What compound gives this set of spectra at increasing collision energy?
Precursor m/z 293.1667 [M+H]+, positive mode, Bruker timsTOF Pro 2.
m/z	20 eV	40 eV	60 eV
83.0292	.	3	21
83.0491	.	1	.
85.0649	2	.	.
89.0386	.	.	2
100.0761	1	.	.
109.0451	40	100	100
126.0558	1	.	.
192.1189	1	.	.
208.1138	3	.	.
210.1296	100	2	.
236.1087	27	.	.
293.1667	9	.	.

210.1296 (C12H17FNO+) rules the low-energy spectrum, and 109.0451 (C7H6F+) rules the high-energy one.
Fragments: 236.1087 C13H15FNO2+, 210.1296 C12H17FNO+, 109.0451 C7H6F+
Formula: C16H21FN2O2
Smiles: O=C(NC1CC1)N(Cc1cccc(F)c1)CC1CCCO1
